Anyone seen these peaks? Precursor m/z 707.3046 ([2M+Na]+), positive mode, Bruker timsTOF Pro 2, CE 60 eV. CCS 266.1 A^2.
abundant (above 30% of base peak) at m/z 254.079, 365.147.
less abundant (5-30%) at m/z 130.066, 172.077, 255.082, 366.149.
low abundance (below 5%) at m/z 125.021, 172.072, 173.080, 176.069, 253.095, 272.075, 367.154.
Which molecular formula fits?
C19H22N2O4
Can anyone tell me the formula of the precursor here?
C38H44N4NaO8+
Annotate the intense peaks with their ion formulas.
365.147 C19H22N2NaO4+, 254.079 C13H13NNaO3+, 253.095 C13H14N2NaO2+, 172.077 C11H10NO+, 130.066 C9H8N+
Proposed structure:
CC(=O)N1C=Cc2ccccc2C1CC(=O)NC1(C(=O)O)CCCC1
